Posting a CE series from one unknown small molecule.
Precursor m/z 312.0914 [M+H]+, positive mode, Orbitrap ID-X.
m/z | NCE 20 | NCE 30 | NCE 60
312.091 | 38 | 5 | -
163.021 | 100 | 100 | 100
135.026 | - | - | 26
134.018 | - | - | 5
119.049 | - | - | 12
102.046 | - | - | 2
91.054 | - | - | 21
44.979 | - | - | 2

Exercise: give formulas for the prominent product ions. 163.021 C9H7OS+; 135.026 C8H7S+. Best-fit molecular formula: C15H13N5OS. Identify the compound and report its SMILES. Cc1cc(NCc2cc(-c3ccco3)cs2)n2ncnc2n1.
